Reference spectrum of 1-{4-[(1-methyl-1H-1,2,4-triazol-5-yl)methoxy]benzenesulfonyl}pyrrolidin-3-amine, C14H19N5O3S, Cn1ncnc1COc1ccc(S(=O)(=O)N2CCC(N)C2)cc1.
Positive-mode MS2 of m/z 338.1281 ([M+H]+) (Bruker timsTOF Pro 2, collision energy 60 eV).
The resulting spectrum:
+++, >30%	96.0561
++, 5-30%	68.0487, 78.0342, 97.0663, 160.0880
+, <5%	83.0500, 83.0608, 91.0537, 142.0537, 161.0968, 162.1108, 163.0550
Ion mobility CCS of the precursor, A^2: 182.9
